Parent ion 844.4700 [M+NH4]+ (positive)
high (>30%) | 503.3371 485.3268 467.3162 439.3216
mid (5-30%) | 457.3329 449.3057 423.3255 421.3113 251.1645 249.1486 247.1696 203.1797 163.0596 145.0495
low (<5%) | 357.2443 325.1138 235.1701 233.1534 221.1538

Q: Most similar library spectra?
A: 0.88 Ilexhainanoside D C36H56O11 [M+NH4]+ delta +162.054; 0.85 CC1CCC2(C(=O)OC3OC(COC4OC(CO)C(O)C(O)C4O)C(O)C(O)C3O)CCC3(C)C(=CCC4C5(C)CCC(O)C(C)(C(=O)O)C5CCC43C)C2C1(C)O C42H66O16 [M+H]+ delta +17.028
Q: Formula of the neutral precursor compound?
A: C42H66O16
Q: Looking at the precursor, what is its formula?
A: C42H70NO16+
Q: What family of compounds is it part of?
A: Lipids and lipid-like molecules > Prenol lipids > Triterpenoids
Q: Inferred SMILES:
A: CC1(C)CCC2(C(=O)OC3OC(COC4OC(CO)C(O)C(O)C4O)C(O)C(O)C3O)CCC3(C)C(=CCC4C5(C)CCC(O)C(C)(C(=O)O)C5CCC43C)C2C1O
Q: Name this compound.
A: 6-O-Hexopyranosyl-1-O-(3,19,23-trihydroxy-23,28-dioxoolean-12-en-28-yl)hexopyranose
Q: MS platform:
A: Orbitrap ID-X
Q: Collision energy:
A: NCE 20%
